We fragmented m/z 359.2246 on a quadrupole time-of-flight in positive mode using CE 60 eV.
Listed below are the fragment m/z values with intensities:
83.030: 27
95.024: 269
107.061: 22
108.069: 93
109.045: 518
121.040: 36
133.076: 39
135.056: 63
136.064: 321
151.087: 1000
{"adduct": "[M+H]+", "fragments": "151.087 C8H11N2O+; 136.064 C7H8N2O+; 109.045 C7H6F+", "diagnostic_ions": "109.045 = fluorobenzyl", "formula": "C20H27FN4O", "groups": "amide; tertiary amine; benzene ring; pyrazole; aryl fluoride", "smiles": "CC(C)(C)c1n[nH]cc1C(=O)N1CCCN(Cc2ccc(F)cc2)CC1"}
